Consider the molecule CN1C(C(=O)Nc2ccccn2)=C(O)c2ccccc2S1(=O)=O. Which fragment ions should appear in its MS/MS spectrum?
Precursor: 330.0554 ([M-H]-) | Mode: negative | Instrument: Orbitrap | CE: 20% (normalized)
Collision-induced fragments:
big peaks, 30-100%	146.061	210.022	266.092
mid-size peaks, 5-30%	131.037	162.067	168.996	192.012	330.054
small peaks, 0-5%	93.046	148.051
